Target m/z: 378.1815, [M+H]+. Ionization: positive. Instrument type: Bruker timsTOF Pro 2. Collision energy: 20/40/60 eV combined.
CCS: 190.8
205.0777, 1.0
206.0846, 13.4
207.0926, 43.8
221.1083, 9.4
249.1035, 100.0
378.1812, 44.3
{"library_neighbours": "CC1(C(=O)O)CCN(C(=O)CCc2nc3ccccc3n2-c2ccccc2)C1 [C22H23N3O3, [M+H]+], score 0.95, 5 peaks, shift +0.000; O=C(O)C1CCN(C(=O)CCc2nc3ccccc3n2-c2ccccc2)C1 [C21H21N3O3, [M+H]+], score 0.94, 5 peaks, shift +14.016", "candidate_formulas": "C22H23N3O3 (+0.7 ppm), C19H30ClF2NS (-3.5 ppm), C11H29Cl2N7O3 (+8.8 ppm); 72 CHNOPSFCl formulas within 10 ppm", "formula": "C22H23N3O3", "smiles": "O=C(O)C1CCCN(C(=O)CCc2nc3ccccc3n2-c2ccccc2)C1"}
